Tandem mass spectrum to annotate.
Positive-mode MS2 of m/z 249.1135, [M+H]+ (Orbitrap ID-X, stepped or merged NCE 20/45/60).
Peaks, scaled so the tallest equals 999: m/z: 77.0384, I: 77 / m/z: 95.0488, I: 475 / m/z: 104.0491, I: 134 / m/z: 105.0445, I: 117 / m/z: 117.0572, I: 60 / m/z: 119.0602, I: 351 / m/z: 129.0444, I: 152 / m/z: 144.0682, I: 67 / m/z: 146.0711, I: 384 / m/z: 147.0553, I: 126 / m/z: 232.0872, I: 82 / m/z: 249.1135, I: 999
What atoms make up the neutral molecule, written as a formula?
C15H12N4
SMILES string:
c1ccccc1N=Nc1nc2ccccc2nc1C
